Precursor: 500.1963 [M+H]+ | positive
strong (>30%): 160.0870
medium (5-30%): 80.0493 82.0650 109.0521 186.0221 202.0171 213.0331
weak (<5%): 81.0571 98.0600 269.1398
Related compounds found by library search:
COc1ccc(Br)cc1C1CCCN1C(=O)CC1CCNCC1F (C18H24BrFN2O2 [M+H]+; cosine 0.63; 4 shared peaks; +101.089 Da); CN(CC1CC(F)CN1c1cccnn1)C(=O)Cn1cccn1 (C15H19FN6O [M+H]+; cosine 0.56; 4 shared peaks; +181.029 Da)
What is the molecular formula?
C24H29N5O5S
Formula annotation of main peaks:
202.0171 C7H8NO4S+, 186.0221 C7H8NO3S+, 160.0870 C9H10N3+, 82.0650 C5H8N+, 80.0493 C5H6N+
Molecule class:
Benzimidazoles
What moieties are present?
ester; amide; sulfonamide; benzene ring; piperidine; imidazole
Structure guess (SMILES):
CCOC(=O)c1c(C)[nH]c(C)c1S(=O)(=O)N1CCC(C(=O)N2CCn3c2nc2ccccc23)CC1
Instrument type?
Orbitrap ID-X
Which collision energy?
60% (normalized)
